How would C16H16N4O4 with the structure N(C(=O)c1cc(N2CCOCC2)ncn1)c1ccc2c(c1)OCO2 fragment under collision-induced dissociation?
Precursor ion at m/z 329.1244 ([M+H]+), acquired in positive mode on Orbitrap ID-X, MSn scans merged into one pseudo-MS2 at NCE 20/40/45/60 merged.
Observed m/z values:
strong (>30%): 67.0289 137.0706 311.1137 329.1238
medium (5-30%): 65.0384 66.0337 93.0445
weak (<5%): 40.0182 81.0445 109.0758 121.0283 172.0392
